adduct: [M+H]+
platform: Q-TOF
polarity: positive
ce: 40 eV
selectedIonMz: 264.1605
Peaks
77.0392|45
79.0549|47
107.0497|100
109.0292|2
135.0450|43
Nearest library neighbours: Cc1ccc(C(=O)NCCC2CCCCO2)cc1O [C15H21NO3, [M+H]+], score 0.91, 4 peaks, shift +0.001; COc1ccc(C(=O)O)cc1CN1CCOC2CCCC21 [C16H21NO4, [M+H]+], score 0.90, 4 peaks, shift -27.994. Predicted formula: C15H21NO3. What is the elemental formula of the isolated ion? C15H22NO3+. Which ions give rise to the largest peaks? 135.0450 C8H7O2+; 107.0497 C7H7O+; 79.0549 C6H7+; 77.0392 C6H5+. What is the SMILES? C(C)(C)OC1CC(NC(=O)c2ccoc2C2CC2)C1.
